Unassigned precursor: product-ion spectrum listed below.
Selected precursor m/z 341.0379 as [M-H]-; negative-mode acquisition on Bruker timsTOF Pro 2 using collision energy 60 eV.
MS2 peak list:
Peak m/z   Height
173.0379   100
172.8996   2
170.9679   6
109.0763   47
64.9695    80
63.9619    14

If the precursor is [M-H]-, then M = 341.0379 + 1.0073 = 342.0452 Da.
Accurate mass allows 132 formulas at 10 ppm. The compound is C14H15ClN2O4S (+3.1 ppm, 8 rings plus double bonds).
Taking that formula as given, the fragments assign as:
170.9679 C7H4ClOS-, loss of C7H10N2O3
109.0763 C6H9N2-, loss of C8H5ClO4S
64.9695 HO2S-, loss of C14H13ClN2O2
63.9619 O2S-, loss of C14H14ClN2O2
Formula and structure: C14H15ClN2O4S; Cc1c(Cl)cc(S(=O)(=O)N2CCCC(C#N)C2)cc1C(=O)O
